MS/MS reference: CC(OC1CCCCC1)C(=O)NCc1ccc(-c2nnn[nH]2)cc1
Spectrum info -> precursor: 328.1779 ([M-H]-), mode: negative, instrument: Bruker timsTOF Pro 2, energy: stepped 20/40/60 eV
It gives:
{"mz": [88.0410,97.0668,170.1186,300.1719,328.1782],
 "I": [288,166,1000,571,923],
 "ion": ["C3H6NO2-","C6H9O-","C9H16NO2-","","C17H22N5O2-"]}
CCS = 186.3
